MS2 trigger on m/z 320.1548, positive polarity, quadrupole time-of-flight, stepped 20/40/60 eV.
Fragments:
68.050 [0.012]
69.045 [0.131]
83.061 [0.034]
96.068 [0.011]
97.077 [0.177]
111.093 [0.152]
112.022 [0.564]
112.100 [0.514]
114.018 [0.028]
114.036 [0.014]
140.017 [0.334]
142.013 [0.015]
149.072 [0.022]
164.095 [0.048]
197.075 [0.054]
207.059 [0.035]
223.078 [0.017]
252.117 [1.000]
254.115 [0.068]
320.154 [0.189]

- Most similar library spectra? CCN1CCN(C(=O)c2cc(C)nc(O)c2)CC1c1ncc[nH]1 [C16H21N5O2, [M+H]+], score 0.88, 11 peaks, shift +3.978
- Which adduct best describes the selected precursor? [M+H]+
- Neutral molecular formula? C15H21N5OS
- Fragment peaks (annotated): 252.117 C12H18N3OS+, 197.075 C9H13N2OS+, 140.017 C6H6NOS+, 112.100 C6H12N2+, 112.022 C5H6NS+, 111.093 C6H11N2+, 97.077 C5H9N2+, 69.045 C3H5N2+
- Groups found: amide; tertiary amine; piperazine; imidazole; thiazole
- Proposed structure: CCc1ncc(C(=O)N2CCN(CC)C(c3ncc[nH]3)C2)s1
